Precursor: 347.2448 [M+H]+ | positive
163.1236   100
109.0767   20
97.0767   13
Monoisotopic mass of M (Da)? 346.2369. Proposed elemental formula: C19H30N4O2. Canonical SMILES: Cn1cc(CN2CCN(C(=O)C3CCCO3)CC2)c(C2CCCC2)n1. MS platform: Bruker timsTOF Pro 2. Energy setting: 40 eV. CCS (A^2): 191.3.
